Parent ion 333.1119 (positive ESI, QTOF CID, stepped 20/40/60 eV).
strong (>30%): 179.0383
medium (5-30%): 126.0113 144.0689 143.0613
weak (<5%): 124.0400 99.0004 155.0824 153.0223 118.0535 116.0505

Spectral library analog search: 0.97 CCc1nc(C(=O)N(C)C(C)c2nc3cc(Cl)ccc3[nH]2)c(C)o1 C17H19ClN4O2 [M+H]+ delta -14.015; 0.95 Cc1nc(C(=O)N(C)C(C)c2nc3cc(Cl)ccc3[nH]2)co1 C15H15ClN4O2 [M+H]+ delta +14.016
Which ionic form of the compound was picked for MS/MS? [M+H]+
Formulas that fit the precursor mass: C12H18FN4O4P (-1.0 ppm), C16H17ClN4O2 (+1.9 ppm), C15H22Cl2N2O2 (-3.6 ppm), C11H18Cl2N8 (+4.4 ppm); 81 CHNOPSFCl formulas within 10 ppm
Elemental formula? C16H17ClN4O2
Propose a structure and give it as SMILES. Cc1nc(C(=O)N(C)C(C)c2nc3cc(Cl)ccc3[nH]2)c(C)o1
